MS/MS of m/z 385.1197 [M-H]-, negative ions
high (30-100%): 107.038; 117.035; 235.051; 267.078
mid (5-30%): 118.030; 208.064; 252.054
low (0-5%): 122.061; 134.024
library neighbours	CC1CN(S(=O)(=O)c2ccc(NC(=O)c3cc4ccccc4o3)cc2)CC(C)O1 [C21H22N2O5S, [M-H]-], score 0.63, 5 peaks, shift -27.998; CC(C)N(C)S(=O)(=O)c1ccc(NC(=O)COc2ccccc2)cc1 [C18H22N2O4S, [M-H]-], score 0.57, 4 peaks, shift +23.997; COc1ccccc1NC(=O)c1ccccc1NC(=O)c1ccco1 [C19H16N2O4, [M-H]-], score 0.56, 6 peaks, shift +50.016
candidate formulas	C15H25ClF6S (0.0 ppm), C23H18N2O4 (+0.8 ppm), C20H22ClF3O2 (+2.4 ppm); 143 CHNOPSFCl formulas within 10 ppm
formula	C23H18N2O4
smiles	COc1ccccc1NC(=O)c1ccccc1NC(=O)c1cc2ccccc2o1
instrument	Bruker timsTOF Pro 2
collision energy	40 eV
ccs	190.0
